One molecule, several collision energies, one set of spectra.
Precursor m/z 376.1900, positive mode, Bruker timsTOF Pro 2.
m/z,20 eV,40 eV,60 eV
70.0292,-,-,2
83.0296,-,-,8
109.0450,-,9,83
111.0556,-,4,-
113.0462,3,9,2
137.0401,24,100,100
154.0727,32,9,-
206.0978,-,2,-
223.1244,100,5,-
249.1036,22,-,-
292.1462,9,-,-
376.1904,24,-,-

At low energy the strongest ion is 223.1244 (C12H16FN2O+), but at high energy 137.0401 (C8H6FO+) outgrows it.
adduct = [M+H]+
formula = C17H22FN7O2
smiles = Cc1ccc(C(=O)N2CCN(C(=O)NC(C)c3nnnn3C)CC2)cc1F
name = 4-(3-fluoro-4-methylbenzoyl)-N-[1-(1-methyl-1H-1,2,3,4-tetrazol-5-yl)ethyl]piperazine-1-carboxamide
